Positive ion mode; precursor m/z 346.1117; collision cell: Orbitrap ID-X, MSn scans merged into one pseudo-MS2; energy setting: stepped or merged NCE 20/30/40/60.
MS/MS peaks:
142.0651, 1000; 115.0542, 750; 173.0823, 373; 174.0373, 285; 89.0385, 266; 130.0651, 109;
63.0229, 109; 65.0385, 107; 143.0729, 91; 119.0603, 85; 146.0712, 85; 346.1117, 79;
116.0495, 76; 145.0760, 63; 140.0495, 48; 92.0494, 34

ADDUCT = [M+H]+
FORMULA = C19H15N5S
SMILES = c1ccc2ncc(CSc3nnc4n(C)c5ccccc5n34)cc2c1
